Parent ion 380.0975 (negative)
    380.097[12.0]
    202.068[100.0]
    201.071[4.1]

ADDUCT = [M-H]-
FORMULA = C19H17BClN3O3
FRAGMENTS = 202.068 C10H9BNO3-
SMILES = CC1(C)OB(O)c2cc(NC(=O)c3ccc(-n4cccn4)cc3Cl)ccc21
INSTRUMENT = Orbitrap ID-X
COLLISION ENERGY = 30% (normalized)
